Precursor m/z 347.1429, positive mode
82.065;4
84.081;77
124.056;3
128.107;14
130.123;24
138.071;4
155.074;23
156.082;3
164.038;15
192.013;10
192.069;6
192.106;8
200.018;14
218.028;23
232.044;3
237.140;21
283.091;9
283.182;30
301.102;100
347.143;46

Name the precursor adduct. [M+H]+. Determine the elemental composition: C15H23FN2O4S. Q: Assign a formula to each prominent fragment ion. 301.102 C13H18FN2O3S+; 283.091 C13H16FN2O2S+; 218.028 C8H9FNO3S+; 200.018 C8H7FNO2S+; 164.038 C5H10NO3S+; 130.123 C7H16NO+; 128.107 C7H14NO+; 84.081 C5H10N+. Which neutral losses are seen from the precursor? C2H6O (ethanol) to 301.102. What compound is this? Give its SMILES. CCOC1CCCN(S(=O)(=O)c2cc(F)ccc2NCCO)C1. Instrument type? Orbitrap ID-X. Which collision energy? 20% (normalized).
